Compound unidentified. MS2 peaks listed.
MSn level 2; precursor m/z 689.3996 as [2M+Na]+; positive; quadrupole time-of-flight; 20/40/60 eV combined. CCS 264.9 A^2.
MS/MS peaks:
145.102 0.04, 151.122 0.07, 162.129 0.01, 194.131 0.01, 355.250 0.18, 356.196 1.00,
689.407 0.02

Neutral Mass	333.2052
Precursor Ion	C36H54N6NaO6+
Fragments	356.196 C18H27N3NaO3+
Formula	C18H27N3O3
Rdbe	7
Groups	amide; morpholine; pyrazole
Smiles	O=C(c1n[nH]c2c1CCCCC2)N1CCOC(COCC2CC2)C1
